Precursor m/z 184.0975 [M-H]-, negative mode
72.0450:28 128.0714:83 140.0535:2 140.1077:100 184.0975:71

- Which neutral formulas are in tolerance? C9H15NO3 (-2.3 ppm)
- From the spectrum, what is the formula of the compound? C9H15NO3
- Which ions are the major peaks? 140.1077 C8H14NO-, 128.0714 C6H10NO2-, 72.0450 C3H6NO-
- Name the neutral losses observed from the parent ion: CO2 (carbon dioxide) to 140.1077
- Functional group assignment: carboxylic acid; amide; piperidine
- Translate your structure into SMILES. CCC(=O)N1CCCC(C(=O)O)C1
- Which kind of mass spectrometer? Orbitrap ID-X
- CE: NCE 20%
